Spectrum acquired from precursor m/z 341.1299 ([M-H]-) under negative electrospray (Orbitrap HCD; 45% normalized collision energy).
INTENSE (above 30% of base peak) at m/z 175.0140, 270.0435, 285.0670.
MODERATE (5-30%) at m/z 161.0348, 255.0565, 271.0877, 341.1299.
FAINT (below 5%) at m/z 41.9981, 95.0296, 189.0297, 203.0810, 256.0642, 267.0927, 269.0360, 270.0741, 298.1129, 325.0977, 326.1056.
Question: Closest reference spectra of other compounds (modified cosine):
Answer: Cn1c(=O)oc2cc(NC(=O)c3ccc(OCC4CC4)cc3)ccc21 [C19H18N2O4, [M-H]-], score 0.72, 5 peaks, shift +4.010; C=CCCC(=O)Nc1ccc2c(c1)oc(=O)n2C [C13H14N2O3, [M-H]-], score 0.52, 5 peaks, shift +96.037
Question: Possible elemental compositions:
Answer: C11H23FN4O5S (-0.4 ppm), C16H23ClF4O (-0.5 ppm), C15H28Cl2O4 (+2.1 ppm), C19H19FN2O3 (-2.3 ppm); 35 CHNOPSFCl formulas within 5 ppm
Question: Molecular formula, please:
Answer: C19H19FN2O3
Question: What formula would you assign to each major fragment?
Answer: 161.0348 C8H5N2O2-; 95.0296 C6H4F-
Question: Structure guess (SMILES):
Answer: CN1C(=O)C(C)(C)COc2cc(NC(=O)c3cccc(F)c3)ccc21
